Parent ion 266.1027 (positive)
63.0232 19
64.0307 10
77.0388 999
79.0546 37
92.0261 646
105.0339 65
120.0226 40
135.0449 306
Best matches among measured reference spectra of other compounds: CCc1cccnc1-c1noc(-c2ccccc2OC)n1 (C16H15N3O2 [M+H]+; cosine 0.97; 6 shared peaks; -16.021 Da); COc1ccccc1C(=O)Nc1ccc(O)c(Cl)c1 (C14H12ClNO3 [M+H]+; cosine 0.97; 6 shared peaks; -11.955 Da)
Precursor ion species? [M+H]+
Formulas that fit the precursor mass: C13H15NO5 (+1.5 ppm), C11H17F2NO2S (+2.3 ppm), C6H13ClFN9 (-4.6 ppm), C8H16ClN5O3 (+4.7 ppm), C11H20FNOS2 (-6.1 ppm); 15 CHNOPSFCl formulas within 10 ppm
Best-fit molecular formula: C13H15NO5
Precursor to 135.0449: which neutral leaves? C5H9NO3
What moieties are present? carboxylic acid; amide; methoxy; benzene ring
Structure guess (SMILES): COc1ccccc1C(=O)NC1CCOC1C(=O)O
What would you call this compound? rac-(2R,3S)-3-(2-methoxybenzamido)oxolane-2-carboxylic acid
Which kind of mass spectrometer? Bruker timsTOF Pro 2
Which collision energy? 60 eV
Collision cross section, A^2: 155.2
